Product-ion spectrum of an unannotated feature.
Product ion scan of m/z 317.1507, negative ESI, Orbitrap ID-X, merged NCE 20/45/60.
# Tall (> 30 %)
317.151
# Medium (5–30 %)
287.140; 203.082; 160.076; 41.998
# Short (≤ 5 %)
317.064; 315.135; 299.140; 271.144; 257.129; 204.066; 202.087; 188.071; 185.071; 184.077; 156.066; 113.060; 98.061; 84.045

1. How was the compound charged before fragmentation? [M-H]-
2. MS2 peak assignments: 287.140 C16H19N2O3-, 257.129 C15H17N2O2-, 203.082 C11H11N2O2-, 160.076 C10H10NO-, 41.998 CNO-
3. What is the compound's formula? C17H22N2O4
4. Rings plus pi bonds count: 8
5. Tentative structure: O=C(NC1(CO)CCOCC1)c1cccc(N2CCCC2=O)c1
